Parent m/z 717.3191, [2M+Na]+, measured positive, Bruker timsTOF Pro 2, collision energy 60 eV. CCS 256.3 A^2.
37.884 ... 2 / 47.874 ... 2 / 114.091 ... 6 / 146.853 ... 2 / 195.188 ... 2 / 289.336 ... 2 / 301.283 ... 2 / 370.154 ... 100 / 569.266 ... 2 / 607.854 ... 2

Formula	C18H22FN3O3
Smiles	C1(n2cc(C)cn2)C(O)CC1NC(=O)CCc1ccc(OC)c(F)c1
